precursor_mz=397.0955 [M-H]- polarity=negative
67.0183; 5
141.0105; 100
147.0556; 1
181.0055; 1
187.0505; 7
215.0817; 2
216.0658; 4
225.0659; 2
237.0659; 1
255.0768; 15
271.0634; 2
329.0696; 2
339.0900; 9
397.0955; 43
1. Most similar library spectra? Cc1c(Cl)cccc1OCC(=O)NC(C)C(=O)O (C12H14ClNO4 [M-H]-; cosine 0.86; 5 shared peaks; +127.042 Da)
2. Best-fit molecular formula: C21H19ClN2O4
3. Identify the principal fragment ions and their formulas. 339.0900 C19H16ClN2O2-; 255.0768 C14H11N2O3-; 141.0105 C7H6ClO-
4. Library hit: N-(3-{[(4-chloro-2-methylphenoxy)acetyl]amino}-4-methylphenyl)-2-furamide
5. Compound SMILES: Cc1ccc(NC(=O)c2ccco2)cc1NC(=O)COc1ccc(Cl)cc1C
6. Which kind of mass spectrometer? Orbitrap ID-X
7. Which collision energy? merged NCE 20/30/60
